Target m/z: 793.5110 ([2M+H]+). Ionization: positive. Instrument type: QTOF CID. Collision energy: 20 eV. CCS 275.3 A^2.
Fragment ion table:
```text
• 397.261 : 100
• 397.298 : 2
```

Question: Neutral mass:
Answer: 396.2525
Question: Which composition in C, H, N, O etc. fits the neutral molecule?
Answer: C23H32N4O2
